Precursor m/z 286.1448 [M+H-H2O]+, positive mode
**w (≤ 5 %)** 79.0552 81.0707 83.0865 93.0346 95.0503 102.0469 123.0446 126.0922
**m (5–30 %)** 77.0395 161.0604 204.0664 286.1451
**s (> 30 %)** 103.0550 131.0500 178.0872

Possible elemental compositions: C17H21NO4 (+3.4 ppm), C10H18FN7O3 (+8.5 ppm), C8H20F3N7S (+9.2 ppm); 23 CHNOPSFCl formulas within 10 ppm. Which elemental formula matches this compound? C17H21NO4. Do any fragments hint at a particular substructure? 77.0395 = phenyl. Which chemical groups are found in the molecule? amide, alcohol, benzene ring. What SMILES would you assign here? CC(O)(CC(=O)NC1(c2ccc3c(c2)OCO3)CC1)C1CC1. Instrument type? Bruker timsTOF Pro 2. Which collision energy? stepped 20/40/60 eV. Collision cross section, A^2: 166.8.
